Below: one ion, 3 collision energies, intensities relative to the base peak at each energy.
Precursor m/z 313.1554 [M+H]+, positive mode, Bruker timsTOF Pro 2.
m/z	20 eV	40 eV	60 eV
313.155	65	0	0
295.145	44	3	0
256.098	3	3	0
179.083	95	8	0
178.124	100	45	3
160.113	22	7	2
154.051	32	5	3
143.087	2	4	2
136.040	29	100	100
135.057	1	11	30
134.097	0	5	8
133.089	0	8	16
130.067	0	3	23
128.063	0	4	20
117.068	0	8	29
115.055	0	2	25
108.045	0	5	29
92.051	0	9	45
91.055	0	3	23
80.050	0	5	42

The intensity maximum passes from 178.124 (C11H16NO+) at low energy to 136.040 (C7H6NO2+) at high energy.
Top-ranked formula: C18H20N2O3. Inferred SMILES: Cc1cc(=O)c(C(=O)N2CCOC(c3ccccc3C)C2)c[nH]1.
